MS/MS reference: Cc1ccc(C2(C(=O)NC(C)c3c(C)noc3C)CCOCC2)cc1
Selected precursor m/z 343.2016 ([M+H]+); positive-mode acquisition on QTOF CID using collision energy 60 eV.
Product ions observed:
above 30% of base peak | 82.0655 [C5H8N+] / 105.0700 [C8H9+] / 117.0705 [C9H9+] / 119.0857 [C9H11+]
5-30% | 67.0419 [C4H5N+] / 91.0546 [C7H7+] / 115.0550 [C9H7+] / 124.0766 [C7H10NO+] / 129.0703 [C10H9+] / 130.0779 [C10H10+] / 131.0858 [C10H11+] / 142.0782 [C11H10+] / 145.1020 [C11H13+] / 157.1010 [C12H13+]
below 5% | 79.0542 [C6H7+] / 103.0550 [C8H7+]
Collision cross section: 179.1
